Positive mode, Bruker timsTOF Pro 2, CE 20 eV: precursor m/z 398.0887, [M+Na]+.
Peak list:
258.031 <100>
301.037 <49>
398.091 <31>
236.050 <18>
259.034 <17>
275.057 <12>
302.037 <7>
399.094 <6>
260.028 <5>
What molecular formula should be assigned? C16H17N5O4S
Annotated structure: Cc1occc1-c1nnc(SCC(=O)NC(=O)NCc2ccco2)n1C
